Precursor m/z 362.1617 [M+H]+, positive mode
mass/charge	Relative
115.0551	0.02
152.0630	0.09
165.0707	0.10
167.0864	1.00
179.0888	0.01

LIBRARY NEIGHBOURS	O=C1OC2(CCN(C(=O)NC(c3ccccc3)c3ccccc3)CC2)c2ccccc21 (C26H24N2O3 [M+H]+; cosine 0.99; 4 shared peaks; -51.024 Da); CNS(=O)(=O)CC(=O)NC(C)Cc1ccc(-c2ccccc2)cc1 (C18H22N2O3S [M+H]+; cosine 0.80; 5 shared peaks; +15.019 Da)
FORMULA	C20H19N5O2
FRAGMENTS	167.0864 C13H11+; 165.0707 C13H9+
SMILES	c1cccc(C(C(=O)N2CC(n3cc(C(N)=O)nn3)C2)c2ccccc2)c1
INSTRUMENT	Bruker timsTOF Pro 2
COLLISION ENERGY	40 eV
CCS	191.5
